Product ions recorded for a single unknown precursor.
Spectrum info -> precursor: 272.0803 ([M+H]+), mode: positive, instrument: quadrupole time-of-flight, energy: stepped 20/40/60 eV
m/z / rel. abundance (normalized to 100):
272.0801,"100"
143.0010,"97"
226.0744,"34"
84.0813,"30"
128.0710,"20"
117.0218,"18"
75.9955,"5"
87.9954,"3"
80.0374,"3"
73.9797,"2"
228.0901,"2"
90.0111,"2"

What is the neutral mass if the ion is [M+H]+? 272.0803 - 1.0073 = 271.0730 Da.
Formula: C11H14ClN3O3, +2.4 ppm, RDBE 6 (one of 27 candidates at 10 ppm).
Main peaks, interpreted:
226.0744 C10H13ClN3O+, loss of formic acid (or H2O + CO) (CH2O2)
143.0010 C5H4ClN2O+, loss of C6H11NO2
128.0710 C6H10NO2+, loss of C5H5ClN2O
117.0218 C4H6ClN2+, loss of C7H9NO3
84.0813 C5H10N+, loss of C6H5ClN2O3; tetrahydropyridinium (piperidine type)
80.0374 C4H4N2+, loss of C7H11ClNO3
Fragments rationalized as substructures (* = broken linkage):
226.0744 *C1CCCCN1C(=O)c1c(Cl)cnn1C
143.0010 *C(=O)c1c(Cl)cnn1C
128.0710 *N1CCCCC1C(=O)O
117.0218 *c1c(Cl)cnn1C
Formula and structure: C11H14ClN3O3; Cn1ncc(Cl)c1C(=O)N1CCCCC1C(=O)O
